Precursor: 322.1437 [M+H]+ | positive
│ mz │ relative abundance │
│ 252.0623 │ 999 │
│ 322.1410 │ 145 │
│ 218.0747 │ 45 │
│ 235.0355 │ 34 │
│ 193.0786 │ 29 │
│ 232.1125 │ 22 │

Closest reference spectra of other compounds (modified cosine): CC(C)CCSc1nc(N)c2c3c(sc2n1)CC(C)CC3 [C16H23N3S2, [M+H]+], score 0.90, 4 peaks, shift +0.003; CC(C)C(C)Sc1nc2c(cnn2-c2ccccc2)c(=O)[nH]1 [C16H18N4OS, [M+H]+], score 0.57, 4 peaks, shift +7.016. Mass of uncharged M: 321.1356. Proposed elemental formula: C15H20ClN5O. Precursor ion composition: C15H21ClN5O+. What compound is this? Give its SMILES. Cn1ncnc1CN1CCC(COc2ccncc2Cl)CC1. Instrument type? Orbitrap ID-X. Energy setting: 45% (normalized).
